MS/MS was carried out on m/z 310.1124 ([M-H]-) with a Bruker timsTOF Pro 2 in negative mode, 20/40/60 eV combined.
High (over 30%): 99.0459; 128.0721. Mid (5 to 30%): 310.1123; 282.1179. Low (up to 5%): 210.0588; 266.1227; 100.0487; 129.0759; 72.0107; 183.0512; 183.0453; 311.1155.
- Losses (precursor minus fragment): CO (carbon monoxide) to 282.1179
- Candidate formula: C15H21NO4S
- Identity: 1-[(4-ethylphenyl)methanesulfonyl]-3,3-dimethylazetidine-2-carboxylic acid
- Output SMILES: CCc1ccc(CS(=O)(=O)N2CC(C)(C)C2C(=O)O)cc1
